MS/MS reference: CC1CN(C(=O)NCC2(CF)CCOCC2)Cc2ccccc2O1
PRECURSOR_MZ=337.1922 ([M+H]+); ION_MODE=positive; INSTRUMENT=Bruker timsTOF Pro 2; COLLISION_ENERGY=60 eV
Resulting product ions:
BIG PEAKS (over 30%): 77.039,107.050
MID-SIZE PEAKS (5 to 30%): 79.055,91.055,117.070,119.086
SMALL PEAKS (up to 5%): 81.070,84.045,130.066,131.071,147.081
